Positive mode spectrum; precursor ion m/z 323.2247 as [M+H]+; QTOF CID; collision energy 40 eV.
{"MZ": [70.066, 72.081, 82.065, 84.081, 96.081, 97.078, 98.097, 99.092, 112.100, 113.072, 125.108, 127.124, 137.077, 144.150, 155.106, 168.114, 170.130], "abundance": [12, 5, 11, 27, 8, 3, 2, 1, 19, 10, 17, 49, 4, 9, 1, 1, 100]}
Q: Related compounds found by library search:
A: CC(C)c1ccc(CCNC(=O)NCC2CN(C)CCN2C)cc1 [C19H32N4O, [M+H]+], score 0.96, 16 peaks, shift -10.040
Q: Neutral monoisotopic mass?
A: 322.2169
Q: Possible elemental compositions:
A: C17H27FN4O (+1.7 ppm), C17H35FS2 (+3.1 ppm), C19H30O4 (+9.4 ppm); 15 CHNOPSFCl formulas within 10 ppm
Q: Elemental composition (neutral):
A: C17H27FN4O
Q: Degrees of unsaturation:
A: 6
Q: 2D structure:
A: Cc1cc(F)ccc1CCNC(=O)NCC1CN(C)CCN1C
Q: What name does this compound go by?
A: 3-[(1,4-dimethylpiperazin-2-yl)methyl]-1-[2-(4-fluoro-2-methylphenyl)ethyl]urea
